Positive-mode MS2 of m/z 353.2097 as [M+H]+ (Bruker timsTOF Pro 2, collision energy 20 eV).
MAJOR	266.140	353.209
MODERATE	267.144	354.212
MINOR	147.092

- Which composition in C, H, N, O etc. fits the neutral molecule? C19H24N6O
- Which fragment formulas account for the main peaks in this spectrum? 266.140 C15H16N5+
- Annotated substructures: tertiary amine, nitrile, pyridine, piperidine, morpholine, pyrazole
- Annotated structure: N#Cc1ncccc1N1CCCC(c2[nH]ncc2CN2CCOCC2)C1
